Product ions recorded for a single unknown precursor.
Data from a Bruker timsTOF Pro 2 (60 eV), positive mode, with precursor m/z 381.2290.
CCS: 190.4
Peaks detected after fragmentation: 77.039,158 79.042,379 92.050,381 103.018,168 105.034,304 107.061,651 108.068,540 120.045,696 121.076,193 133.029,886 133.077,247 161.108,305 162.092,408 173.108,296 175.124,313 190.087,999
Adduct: [M+H]+
Neutral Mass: 380.2212
Precursor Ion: C22H29N4O2+
Fragments: 190.087 C11H12NO2+; 162.092 C10H12NO+; 133.029 C8H5O2+; 120.045 C7H6NO+; 108.068 C6H8N2+; 107.061 C6H7N2+; 92.050 C6H6N+; 79.042 C5H5N+
Diagnostic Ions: 105.034 = benzoyl
Formula: C22H28N4O2
Rdbe: 11
Groups: amide; aniline nitrogen; benzene ring; pyridine; piperidine
Smiles: C1CN(c2ccncc2)CCC1CNC(=O)c1cccc(C(=O)NCCC)c1
